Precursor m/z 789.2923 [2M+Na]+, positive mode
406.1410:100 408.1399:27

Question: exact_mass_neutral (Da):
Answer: 383.1513
Question: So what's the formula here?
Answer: C20H22ClN5O
Question: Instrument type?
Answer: Bruker timsTOF Pro 2
Question: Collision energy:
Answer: 20 eV
Question: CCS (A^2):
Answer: 259.1
